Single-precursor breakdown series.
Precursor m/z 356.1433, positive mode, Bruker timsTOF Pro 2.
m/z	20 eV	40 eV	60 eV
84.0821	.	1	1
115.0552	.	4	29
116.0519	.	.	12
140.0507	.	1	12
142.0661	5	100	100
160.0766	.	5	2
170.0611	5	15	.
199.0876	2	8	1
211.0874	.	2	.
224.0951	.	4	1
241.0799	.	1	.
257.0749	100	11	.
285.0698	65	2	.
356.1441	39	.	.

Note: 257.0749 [C14H13N2OS+] is the top peak at low CE, replaced by 142.0661 [C10H8N+] once the energy is high.
What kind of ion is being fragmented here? [M+H]+
List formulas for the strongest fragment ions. 285.0698 C15H13N2O2S+; 257.0749 C14H13N2OS+; 170.0611 C11H8NO+; 142.0661 C10H8N+; 140.0507 C10H6N+; 116.0519 C5H10NS+
Which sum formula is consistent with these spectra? C19H21N3O2S
Putative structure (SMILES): C1CCN(C(=O)C2CSCN2C(=O)c2cc(C)c3ccccc3n2)C1
Give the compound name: 4-methyl-2-[4-(pyrrolidine-1-carbonyl)-1,3-thiazolidine-3-carbonyl]quinoline
